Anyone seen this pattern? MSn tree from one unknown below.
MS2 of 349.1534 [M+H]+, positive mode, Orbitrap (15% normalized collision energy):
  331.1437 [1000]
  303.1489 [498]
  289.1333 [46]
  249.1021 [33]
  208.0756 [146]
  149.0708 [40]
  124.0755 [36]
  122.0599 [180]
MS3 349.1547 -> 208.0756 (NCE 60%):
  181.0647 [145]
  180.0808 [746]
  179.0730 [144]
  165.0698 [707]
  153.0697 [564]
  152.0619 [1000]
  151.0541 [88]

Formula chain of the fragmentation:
C21H21N2O3+ -(C7H11NO2)-> C14H10NO+
Which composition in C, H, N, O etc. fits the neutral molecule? C21H20N2O3. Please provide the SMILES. c1ccc(C(O)(C(=O)NN=C(C)c2ccc(C)o2)c2ccccc2)cc1.
